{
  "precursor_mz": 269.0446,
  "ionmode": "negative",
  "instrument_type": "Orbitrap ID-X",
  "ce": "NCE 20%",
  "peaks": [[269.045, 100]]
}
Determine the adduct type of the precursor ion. [M-H]-
What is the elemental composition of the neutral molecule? C15H10O5
